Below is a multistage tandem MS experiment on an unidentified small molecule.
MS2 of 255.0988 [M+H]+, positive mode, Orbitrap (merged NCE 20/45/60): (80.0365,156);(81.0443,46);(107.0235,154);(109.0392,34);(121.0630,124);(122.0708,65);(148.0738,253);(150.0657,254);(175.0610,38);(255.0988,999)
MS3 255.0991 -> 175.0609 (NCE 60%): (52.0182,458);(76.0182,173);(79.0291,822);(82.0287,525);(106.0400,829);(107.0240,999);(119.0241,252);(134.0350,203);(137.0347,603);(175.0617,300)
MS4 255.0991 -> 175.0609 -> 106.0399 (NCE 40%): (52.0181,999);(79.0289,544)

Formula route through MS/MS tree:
C12H11N6O+ -(C4H4N2)-> C8H7N4O+ -(C3H3NO)-> C5H4N3+
{"formula": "C12H10N6O", "smiles": "Cc1nc2ccc(NC(=O)c3cncnc3)cn2n1", "name": "N-{2-methyl-[1,2,4]triazolo[1,5-a]pyridin-6-yl}pyrimidine-5-carboxamide"}
